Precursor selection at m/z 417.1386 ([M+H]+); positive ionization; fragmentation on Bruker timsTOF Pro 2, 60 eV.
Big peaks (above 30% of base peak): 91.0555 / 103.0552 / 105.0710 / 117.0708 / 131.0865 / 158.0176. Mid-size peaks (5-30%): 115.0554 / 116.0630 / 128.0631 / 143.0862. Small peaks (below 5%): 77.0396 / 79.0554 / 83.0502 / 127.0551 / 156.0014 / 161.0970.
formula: C22H22ClFN2O3
precursor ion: C22H23ClFN2O3+
fragments: 158.0176 C7H6ClFN+; 83.0502 C5H7O+
groups: amide; lactam; benzene ring; aryl fluoride; aryl chloride
smiles: O=C1C(NC(=O)C2(c3ccccc3)CCOCC2)CCN1c1ccc(F)c(Cl)c1
